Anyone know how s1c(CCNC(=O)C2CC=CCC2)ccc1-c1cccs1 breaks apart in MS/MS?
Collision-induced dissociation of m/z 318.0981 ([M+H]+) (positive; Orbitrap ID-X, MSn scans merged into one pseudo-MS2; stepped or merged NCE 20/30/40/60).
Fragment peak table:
ion 65.038: 5 = C5H5+; ion 79.054: 10 = C6H7+; ion 81.070: 54 = C6H9+; ion 97.010: 8 = C5H5S+;
ion 109.011: 6 = C6H5S+; ion 109.064: 6 = C7H9O+; ion 115.054: 27; ion 116.062: 7;
ion 128.062: 5; ion 134.018: 13; ion 147.026: 8; ion 159.026: 9;
ion 160.034: 44; ion 193.014: 100 = C10H9S2+; ion 210.040: 36 = C10H12NS2+; ion 318.097: 23 = C17H20NOS2+
